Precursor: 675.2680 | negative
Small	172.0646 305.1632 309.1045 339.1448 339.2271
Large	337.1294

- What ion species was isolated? [2M-H]-
- Empirical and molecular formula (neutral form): C18H18N4O3
- MS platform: Bruker timsTOF Pro 2
- CE: 20/40/60 eV combined
- Collision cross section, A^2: 257.2
